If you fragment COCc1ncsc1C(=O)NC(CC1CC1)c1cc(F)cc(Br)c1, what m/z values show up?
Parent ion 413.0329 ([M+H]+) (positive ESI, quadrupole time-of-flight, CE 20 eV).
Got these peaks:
(126.002) 4; (141.012) 100 C5H5N2OS+; (155.027) 6 C6H7N2OS+; (156.012) 65 C6H6NO2S+; (161.077) 12 C11H10F+
(162.085) 20 C11H11F+; (173.039) 16; (181.044) 16 C8H9N2OS+; (186.956) 11 C7H5BrF+; (241.003) 10 C11H11BrF+
(324.945) 15 C12H7BrFN2OS+; (356.970) 10 C13H11BrFN2O2S+; (381.009) 47 C16H15BrFN2OS+; (413.036) 16 C17H19BrFN2O2S+
